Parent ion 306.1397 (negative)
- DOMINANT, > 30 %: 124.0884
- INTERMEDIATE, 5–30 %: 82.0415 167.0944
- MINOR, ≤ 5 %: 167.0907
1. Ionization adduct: [M-H]-
2. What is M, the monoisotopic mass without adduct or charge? 307.1467
3. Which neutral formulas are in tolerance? C14H21N5OS (+1.0 ppm), C9H16F3N9 (-3.6 ppm), C9H21F4N5S (+5.2 ppm), C14H26FNOS2 (+9.7 ppm); 22 CHNOPSFCl formulas within 10 ppm
4. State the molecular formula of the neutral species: C14H21N5OS
5. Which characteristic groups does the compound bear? urea; pyrazole; thiazole
6. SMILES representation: CCCn1nccc1NC(=O)NCC(C)c1ncc(C)s1
7. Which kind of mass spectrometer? Bruker timsTOF Pro 2
8. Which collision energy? 20 eV
9. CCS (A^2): 178.8
